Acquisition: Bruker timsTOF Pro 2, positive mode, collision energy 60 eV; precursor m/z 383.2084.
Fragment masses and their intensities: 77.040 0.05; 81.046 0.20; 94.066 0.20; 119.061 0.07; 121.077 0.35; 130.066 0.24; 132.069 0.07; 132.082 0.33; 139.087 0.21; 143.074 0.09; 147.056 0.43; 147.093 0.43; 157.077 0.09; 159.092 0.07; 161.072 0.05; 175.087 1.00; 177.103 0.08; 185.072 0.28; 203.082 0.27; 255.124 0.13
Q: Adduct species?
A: [M+H]+
Q: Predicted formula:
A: C21H26N4O3
Q: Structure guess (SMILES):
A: CC(C)n1cc(C2OCCC2C(=O)Nc2ccc3c(c2)CCCC(=O)N3)cn1
